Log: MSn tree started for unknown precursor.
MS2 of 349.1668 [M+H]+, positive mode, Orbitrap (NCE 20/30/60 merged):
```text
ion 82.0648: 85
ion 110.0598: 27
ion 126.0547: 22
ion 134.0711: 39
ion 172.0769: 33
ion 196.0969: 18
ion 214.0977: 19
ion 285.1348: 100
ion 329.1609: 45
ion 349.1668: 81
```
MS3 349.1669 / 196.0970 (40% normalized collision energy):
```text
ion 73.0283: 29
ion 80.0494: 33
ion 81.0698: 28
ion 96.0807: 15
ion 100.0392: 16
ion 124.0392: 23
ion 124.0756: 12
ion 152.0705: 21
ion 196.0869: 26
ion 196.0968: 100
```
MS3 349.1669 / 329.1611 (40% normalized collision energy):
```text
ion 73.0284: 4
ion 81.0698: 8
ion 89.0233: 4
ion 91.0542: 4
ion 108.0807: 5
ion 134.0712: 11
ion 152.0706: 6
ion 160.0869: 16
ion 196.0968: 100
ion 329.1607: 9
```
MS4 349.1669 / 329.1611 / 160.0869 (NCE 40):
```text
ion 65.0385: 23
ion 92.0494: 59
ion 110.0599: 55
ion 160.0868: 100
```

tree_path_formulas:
C17H22FN4O3+, minus FH gives C17H21N4O3+, minus C8H11NO3 gives C9H10N3+
Give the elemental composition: C17H21FN4O3
Putative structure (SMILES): Cc1cccc(-c2noc(CC3CCN(C(=O)OCCF)CC3)n2)n1
